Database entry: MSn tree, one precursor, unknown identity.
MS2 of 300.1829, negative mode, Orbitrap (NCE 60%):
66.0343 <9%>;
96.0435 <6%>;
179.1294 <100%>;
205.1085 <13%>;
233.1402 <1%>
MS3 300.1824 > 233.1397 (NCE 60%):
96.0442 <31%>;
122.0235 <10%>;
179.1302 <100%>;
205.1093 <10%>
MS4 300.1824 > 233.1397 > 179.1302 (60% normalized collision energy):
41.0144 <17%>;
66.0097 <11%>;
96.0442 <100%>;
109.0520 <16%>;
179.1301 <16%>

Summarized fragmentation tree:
C16H22N5O- -(C4H5N)-> C12H17N4O- -(C3H2O)-> C9H15N4-
Which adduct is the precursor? [M-H]-. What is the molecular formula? C16H23N5O. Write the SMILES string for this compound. C1(CCc2nc(NC(=O)C(C)n3cccc3)n[nH]2)CCCC1.
